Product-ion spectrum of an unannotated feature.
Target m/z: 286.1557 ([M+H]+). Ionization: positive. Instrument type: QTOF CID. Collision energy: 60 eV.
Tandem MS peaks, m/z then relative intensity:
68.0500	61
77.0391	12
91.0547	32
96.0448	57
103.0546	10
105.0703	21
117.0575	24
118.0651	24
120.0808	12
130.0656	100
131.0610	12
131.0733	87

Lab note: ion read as [M+H]+, so M = 286.1557 - 1.0073 = 285.1484 Da.
10 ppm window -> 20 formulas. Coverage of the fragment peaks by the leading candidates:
C9H19N9S 0.0 ppm, 87%
C13H20FN3O3 -1.6 ppm, 75%
C7H21FN7O2P +2.1 ppm, 78%
C16H19N3O2 +2.4 ppm, 100%
C9H16FN9O +7.9 ppm, 100%
Equal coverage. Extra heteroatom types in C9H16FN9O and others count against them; C16H19N3O2 stands (+2.4 ppm, RDBE 9).
My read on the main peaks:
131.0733 C9H9N+, loss of C7H11N2O2
130.0656 C9H8N+, loss of C7H12N2O2
118.0651 C8H8N+, loss of C8H12N2O2
117.0575 C8H7N+, loss of C8H13N2O2
96.0448 C5H6NO+, loss of C11H14N2O
91.0547 C7H7+, loss of C9H13N3O2; benzyl/tropylium
68.0500 C4H6N+, loss of C12H14N2O2
Annotated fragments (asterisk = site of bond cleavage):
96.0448 *c1oc(C)nc1C
91.0547 *Cc1ccccc1*
Final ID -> Cc1nc(C)c(C(=O)N2CCN(C)c3ccccc3C2)o1 | C16H19N3O2
